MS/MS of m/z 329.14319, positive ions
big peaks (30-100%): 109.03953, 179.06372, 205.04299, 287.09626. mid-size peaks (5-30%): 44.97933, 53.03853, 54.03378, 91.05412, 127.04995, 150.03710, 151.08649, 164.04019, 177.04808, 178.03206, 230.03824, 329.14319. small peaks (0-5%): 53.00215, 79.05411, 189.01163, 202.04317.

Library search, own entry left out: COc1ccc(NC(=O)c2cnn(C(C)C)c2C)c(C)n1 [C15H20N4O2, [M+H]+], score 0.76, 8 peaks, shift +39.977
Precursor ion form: [M+H]+
Theoretical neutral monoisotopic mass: 328.1358
Determine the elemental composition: C17H20N4OS
Major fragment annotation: 287.09626 C14H15N4OS+; 205.04299 C10H9N2OS+; 179.06372 C9H11N2S+; 151.08649 C8H11N2O+; 109.03953 C5H5N2O+
Enter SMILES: Cc1cc(C(=O)Nc2nc3c(C)ccc(C)c3s2)n(C(C)C)n1
Instrument: Orbitrap ID-X, MSn scans merged into one pseudo-MS2
Energy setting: NCE 20/30/40/60 merged
